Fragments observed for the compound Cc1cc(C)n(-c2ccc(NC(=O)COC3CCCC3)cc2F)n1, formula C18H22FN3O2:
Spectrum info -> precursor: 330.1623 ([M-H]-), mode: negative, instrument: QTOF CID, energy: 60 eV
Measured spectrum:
high: 143.061	169.065	174.048	189.071	204.094 [C11H11FN3-]
mid: 110.040 [C6H5FN-]	135.037	147.036	148.043	153.045 [C10H5N2-]	158.072	162.060	168.056 [C10H6N3-]	184.088 [C11H10N3-]	196.052 [C11H6N3O-]	244.089 [C13H11FN3O-]
Ion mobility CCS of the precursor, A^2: 191.0
